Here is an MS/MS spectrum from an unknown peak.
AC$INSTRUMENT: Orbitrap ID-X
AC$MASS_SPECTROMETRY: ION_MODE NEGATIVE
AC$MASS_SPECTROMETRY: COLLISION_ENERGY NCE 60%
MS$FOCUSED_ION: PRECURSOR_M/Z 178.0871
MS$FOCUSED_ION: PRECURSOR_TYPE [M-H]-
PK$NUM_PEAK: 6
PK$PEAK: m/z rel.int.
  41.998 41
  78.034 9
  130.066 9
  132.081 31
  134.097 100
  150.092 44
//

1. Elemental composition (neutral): C10H13NO2
2. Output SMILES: N#CC1(C(=O)O)CC2CCC1CC2
3. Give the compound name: 2-Cyanobicyclo[2.2.2]octane-2-carboxylic acid
